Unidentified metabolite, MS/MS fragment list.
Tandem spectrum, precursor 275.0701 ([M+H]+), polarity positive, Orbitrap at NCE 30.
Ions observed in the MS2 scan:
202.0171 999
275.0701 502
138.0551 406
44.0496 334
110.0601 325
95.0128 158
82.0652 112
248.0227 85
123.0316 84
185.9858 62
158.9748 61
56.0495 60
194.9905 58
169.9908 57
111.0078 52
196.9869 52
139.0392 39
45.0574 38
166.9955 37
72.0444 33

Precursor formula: C10H15N2O5S+. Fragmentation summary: 202.0171 C7H8NO4S+; 185.9858 C6H4NO4S+; 158.9748 C5H3O4S+; 138.0551 C7H8NO2+; 123.0316 C6H5NO2+; 110.0601 C6H8NO+; 95.0128 C5H3O2+; 44.0496 C2H6N+. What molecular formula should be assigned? C10H14N2O5S. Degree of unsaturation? 5. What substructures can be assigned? amide; alcohol; sulfonamide; furan. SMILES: CN(C)S(=O)(=O)c1ccc(C(=O)N2CC(O)C2)o1.
